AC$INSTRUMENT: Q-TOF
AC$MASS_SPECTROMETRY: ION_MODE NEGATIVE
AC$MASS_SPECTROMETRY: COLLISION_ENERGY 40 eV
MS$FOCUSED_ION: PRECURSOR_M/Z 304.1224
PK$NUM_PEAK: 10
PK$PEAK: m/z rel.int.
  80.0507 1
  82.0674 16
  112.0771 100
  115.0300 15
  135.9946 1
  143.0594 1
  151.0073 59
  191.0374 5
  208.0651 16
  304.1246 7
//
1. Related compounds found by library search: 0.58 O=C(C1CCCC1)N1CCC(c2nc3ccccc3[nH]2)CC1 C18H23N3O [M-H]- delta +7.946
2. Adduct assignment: [M-H]-
3. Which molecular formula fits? C16H20ClN3O
4. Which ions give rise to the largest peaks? 208.0651 C10H11ClN3-; 151.0073 C7H4ClN2-; 115.0300 C7H3N2-; 112.0771 C6H10NO-; 82.0674 C5H8N-
5. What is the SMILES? N#Cc1ccc(NCCCN2CCCCCC2=O)cc1Cl
